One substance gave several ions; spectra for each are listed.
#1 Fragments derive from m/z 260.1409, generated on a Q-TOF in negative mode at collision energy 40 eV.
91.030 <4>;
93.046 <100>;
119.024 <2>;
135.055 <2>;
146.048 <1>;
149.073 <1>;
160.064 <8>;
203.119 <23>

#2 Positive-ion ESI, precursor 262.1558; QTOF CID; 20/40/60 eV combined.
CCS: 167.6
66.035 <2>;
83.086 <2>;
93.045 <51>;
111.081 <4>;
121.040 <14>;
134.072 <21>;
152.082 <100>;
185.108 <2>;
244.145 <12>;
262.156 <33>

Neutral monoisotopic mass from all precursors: 261.1482 from 260.1409 as [M-H]-, 261.1485 from 262.1558 as [M+H]+.
Question: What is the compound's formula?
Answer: C14H19N3O2
Question: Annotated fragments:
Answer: from the [M+H]+ precursor, 244.145 C14H18N3O+; 152.082 C7H10N3O+; 134.072 C7H8N3+; 121.040 C6H5N2O+; 93.045 C5H5N2+
Question: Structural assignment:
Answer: CCCC1CC1C(=O)Nc1cccc(C(=O)NC)n1
